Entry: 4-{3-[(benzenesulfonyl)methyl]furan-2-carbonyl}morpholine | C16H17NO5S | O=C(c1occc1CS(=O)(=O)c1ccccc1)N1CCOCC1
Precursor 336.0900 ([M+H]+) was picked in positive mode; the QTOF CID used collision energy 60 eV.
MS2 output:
big peaks (> 30 %): [109.0292 [C6H5O2+]]
mid-size peaks (5–30 %): [97.0111 [C5H5S+],85.0524 [C4H7NO+],81.0338 [C5H5O+]]
small peaks (≤ 5 %): [129.0694,128.0626,125.0067 [C6H5OS+],77.0387 [C6H5+],70.0293 [C3H4NO+]]
Ion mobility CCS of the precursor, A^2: 172.7
